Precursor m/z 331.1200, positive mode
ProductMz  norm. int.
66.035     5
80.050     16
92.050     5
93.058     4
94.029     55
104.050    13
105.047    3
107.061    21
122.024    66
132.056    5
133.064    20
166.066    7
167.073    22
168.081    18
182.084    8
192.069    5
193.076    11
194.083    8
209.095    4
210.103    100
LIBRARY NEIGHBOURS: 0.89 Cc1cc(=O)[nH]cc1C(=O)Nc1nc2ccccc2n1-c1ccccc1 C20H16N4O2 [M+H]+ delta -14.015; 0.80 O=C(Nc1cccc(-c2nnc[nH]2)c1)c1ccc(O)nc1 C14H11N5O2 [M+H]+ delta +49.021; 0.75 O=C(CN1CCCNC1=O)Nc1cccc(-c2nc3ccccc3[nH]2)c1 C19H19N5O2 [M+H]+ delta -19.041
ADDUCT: [M+H]+
CANDIDATE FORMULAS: C11H16ClFN8O (+2.3 ppm), C10H16FN8O2P (+2.8 ppm), C19H14N4O2 (+3.2 ppm), C19H22OS2 (+4.6 ppm), C10H22N2O8S (+9.2 ppm); 65 CHNOPSFCl formulas within 10 ppm
FORMULA: C19H14N4O2
FRAGMENTS: 210.103 C13H12N3+, 193.076 C13H9N2+, 122.024 C6H4NO2+, 94.029 C5H4NO+, 80.050 C5H6N+
SMILES: O=C(Nc1nc2ccccc2n1-c1ccccc1)c1ccc(O)nc1
INSTRUMENT: Bruker timsTOF Pro 2
COLLISION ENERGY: 60 eV
CCS: 178.8
